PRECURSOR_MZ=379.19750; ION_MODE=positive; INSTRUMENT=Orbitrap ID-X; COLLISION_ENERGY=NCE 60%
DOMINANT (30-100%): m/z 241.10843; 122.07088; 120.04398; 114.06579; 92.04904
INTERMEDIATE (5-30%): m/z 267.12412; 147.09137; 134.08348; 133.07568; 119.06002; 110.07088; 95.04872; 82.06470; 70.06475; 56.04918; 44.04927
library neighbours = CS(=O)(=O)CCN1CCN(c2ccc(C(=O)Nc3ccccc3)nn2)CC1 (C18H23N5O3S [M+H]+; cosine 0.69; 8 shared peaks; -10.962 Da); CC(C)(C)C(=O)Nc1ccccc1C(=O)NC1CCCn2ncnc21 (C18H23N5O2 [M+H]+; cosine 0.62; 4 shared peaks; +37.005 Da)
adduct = [M+H]+
neutral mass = 378.1917
candidate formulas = C18H26N4O5 (-0.3 ppm), C10H28ClFN8O4 (-1.0 ppm), C17H32FN2O2PS (-1.0 ppm), C19H22N8O (-3.8 ppm); 33 CHNOPSFCl formulas within 5 ppm
formula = C19H22N8O
fragments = 241.10843 C13H13N4O+; 133.07568 C8H9N2+; 122.07088 C6H8N3+; 120.04398 C7H6NO+; 92.04904 C6H6N+
smiles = c1(NC(=O)c2ccc(N3CCN(Cc4n[nH]c(C)n4)CC3)nn2)ccccc1
name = 6-{4-[(5-methyl-1H-1,2,4-triazol-3-yl)methyl]piperazin-1-yl}-N-phenylpyridazine-3-carboxamide
